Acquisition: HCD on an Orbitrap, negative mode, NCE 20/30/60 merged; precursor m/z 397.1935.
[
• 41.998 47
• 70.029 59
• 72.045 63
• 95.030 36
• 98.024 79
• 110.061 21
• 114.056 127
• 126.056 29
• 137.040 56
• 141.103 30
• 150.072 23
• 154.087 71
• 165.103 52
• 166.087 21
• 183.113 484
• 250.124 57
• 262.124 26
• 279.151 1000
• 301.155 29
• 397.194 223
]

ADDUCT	[M-H]-
CANDIDATE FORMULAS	C23H27FN2O3 (+0.5 ppm), C19H26N8S (+1.7 ppm), C15H34N4O4S2 (-3.4 ppm); 40 CHNOPSFCl formulas within 5 ppm
FORMULA	C23H27FN2O3
FRAGMENTS	279.151 C15H20FN2O2-, 250.124 C14H17FNO2-, 183.113 C9H15N2O2-, 154.087 C8H12NO2-, 114.056 C5H8NO2-, 98.024 C4H4NO2-, 72.045 C3H6NO-, 70.029 C3H4NO-
SMILES	CC(O)(CNC(=O)C1CCCN(C(=O)Cc2ccccc2)C1)c1ccc(F)cc1
